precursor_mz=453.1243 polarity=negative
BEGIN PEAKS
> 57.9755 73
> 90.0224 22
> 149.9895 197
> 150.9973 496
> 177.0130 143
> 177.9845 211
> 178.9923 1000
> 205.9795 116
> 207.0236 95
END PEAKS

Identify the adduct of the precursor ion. [M-H]-
What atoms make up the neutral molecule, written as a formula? C22H22N4O5S
PRECURSOR_FORMULA: C22H21N4O5S-
Enter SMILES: Cn1ccc(C(=O)N2CCCCC2C(=O)Nc2nc3cc4c(cc3s2)OCCO4)cc1=O
MS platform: Orbitrap ID-X
Energy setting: NCE 60
